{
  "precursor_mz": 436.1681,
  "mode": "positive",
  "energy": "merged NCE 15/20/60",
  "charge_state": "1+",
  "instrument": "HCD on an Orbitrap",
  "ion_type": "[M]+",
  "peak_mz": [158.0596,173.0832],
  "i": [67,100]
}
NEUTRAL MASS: 436.1681
FRAGMENTS: 158.0596 C10H8NO+
FORMULA: C22H24N6O2S
RDBE: 14
CLASS: Azoles / Tetrazoles
SMILES: c1(CCNC(=O)CSc2nnnn2-c2ccccc2CC)c[nH]c2cc(OC)ccc12
NAME: 2-[1-(2-ethylphenyl)tetrazol-5-yl]sulfanyl-N-[2-(6-methoxy-1H-indol-3-yl)ethyl]acetamide
